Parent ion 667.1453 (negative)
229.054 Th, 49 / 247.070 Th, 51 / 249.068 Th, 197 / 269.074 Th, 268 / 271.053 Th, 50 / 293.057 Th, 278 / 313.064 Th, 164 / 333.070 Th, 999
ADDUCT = [2M-H]-
FORMULA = C16H12F2N2O4
FRAGMENTS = 333.070 C16H11F2N2O4-, 293.057 C16H9N2O4-, 271.053 C14H8FN2O3-, 269.074 C15H10FN2O2-, 249.068 C15H9N2O2-
SMILES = CC(=O)Nc1cc(NC(=O)c2cccc(C(=O)O)c2)c(F)cc1F
INSTRUMENT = Bruker timsTOF Pro 2
COLLISION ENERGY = stepped 20/40/60 eV
CCS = 247.6
